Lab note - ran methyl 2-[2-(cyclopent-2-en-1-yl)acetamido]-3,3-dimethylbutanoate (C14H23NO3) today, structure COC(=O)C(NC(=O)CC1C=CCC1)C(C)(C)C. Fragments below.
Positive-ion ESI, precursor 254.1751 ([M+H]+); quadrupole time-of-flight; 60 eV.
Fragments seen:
67.0544 85 C5H7+
69.0698 28 C5H9+
70.0654 17 C4H8N+
71.0738 17 C4H9N+
77.0390 23 C6H5+
79.0542 66 C6H7+
81.0703 63 C6H9+
86.0964 100 C5H12N+
CCS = 159.8
